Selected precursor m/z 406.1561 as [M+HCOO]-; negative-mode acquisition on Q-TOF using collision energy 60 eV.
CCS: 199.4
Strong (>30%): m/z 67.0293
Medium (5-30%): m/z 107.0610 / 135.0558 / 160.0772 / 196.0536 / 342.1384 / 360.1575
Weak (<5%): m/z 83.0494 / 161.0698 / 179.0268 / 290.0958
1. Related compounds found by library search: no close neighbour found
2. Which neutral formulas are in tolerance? C13H26ClF2N3O4 (-0.3 ppm), C17H23N5O2S (+1.8 ppm), C16H27NO6S (+5.5 ppm), C19H24ClN3O2 (+6.1 ppm), C22H23N3S (-9.3 ppm); 67 CHNOPSFCl formulas within 10 ppm
3. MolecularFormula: C19H24ClN3O2
4. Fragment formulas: 342.1384 C19H21ClN3O-; 196.0536 C10H11ClNO-; 179.0268 C10H8ClO-; 160.0772 C10H10NO-; 135.0558 C7H7N2O-; 107.0610 C6H7N2-; 83.0494 C5H7O-; 67.0293 C3H3N2-
5. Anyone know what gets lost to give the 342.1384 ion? CH4O3
6. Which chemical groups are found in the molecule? amide; alcohol; benzene ring; imidazole; aryl chloride
7. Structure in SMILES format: Cc1ccc(CCC(=O)NC2CC(Cn3ccnc3)CC2O)cc1Cl
